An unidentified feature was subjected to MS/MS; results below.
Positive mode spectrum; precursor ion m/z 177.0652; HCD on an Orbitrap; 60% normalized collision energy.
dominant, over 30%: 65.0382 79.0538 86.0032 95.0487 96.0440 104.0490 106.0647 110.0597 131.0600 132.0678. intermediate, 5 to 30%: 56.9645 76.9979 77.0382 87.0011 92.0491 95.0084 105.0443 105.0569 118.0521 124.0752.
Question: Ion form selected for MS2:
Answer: [M+H]+
Question: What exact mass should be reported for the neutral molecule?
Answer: 176.0586
Question: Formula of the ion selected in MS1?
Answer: C9H9N2O2+
Question: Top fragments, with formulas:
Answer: 132.0678 C8H8N2+, 131.0600 C8H7N2+, 118.0521 C7H6N2+
Question: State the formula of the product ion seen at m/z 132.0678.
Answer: C8H8N2+
Question: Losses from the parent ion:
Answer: CH2O2 (formic acid (or H2O + CO)) to 131.0600
Question: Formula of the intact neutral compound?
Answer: C9H8N2O2
Question: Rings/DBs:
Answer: 7
Question: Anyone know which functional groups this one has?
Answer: carboxylic acid; pyridine; pyrazole
Question: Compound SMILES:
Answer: c1cc(C)c2c(C(=O)O)cnn2c1
